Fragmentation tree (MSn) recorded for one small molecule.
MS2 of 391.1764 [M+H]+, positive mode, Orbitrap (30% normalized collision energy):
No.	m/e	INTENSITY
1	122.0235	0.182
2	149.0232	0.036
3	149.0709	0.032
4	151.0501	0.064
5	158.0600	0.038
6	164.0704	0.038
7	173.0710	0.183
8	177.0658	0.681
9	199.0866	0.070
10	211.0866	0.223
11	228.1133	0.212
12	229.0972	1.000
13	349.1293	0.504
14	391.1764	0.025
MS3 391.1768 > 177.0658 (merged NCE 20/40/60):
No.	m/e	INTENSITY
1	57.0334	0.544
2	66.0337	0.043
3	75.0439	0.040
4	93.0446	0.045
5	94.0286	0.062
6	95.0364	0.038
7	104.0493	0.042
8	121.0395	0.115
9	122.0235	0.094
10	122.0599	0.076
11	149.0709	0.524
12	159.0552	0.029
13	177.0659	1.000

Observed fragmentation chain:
C22H23N4O3+ -(C13H14N2O)-> C9H9N2O2+
Question: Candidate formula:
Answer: C22H22N4O3
Question: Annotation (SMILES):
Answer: n1c(-c2ccccc2)ccc(=O)n1C1CN(C(=O)c2ccc(OC(C)C)nc2)C1
